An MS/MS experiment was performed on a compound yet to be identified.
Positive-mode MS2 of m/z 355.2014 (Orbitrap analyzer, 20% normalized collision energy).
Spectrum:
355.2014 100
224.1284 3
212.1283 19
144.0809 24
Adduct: [M+H]+
Calculated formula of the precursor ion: C21H27N2O3+
Identify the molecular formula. C21H26N2O3
What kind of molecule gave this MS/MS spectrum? Alkaloids and derivatives / Yohimbine alkaloids
NP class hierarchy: Alkaloids; Tryptophan alkaloids; Yohimbine-like alkaloids
Structural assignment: COC(=O)C1C(O)CCC2CN3CCc4c([nH]c5ccccc45)C3CC21
